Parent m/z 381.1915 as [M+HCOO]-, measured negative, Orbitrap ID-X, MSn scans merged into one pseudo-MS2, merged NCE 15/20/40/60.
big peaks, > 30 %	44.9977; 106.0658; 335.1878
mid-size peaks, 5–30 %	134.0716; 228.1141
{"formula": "C20H24N4O", "fragments": "335.1878 C20H23N4O-, 228.1141 C13H14N3O-, 134.0716 C7H8N3-, 106.0658 C7H8N-", "neutral_losses": "CH2O2 (formic acid from the adduct) to 335.1878", "smiles": "Cc1cccc(NC(=O)C2CCN(c3ccc(C4CC4)nn3)CC2)c1"}
